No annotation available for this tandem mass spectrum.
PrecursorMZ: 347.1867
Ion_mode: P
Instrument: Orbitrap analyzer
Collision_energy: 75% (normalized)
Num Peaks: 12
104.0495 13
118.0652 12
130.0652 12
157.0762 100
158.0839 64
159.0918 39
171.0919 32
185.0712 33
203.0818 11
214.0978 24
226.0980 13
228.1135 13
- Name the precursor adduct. [M+H]+
- What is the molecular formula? C21H22N4O
- Structure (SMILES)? Cn1cc(-c2ccncc2)cc1C(=O)N1CCN(c2ccccc2)CC1
